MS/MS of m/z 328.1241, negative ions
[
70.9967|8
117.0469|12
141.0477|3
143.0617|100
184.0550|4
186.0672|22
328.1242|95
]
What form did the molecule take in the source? [M-H]-. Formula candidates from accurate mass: C16H19N5OS (+1.0 ppm), C11H23NO10 (-2.5 ppm), C8H18ClF2N9O (+6.9 ppm), C13H20ClF4N3 (+9.7 ppm); 44 CHNOPSFCl formulas within 10 ppm. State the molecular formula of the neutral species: C16H19N5OS. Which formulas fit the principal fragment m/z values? 186.0672 C10H8N3O-; 184.0550 C7H10N3OS-; 143.0617 C9H7N2-; 141.0477 C6H9N2S-; 117.0469 C7H5N2-. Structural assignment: Cc1nc(N(C)C)sc1C(=O)NC(C)c1nc2ccccc2[nH]1. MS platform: Bruker timsTOF Pro 2. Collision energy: stepped 20/40/60 eV. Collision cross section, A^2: 186.2.
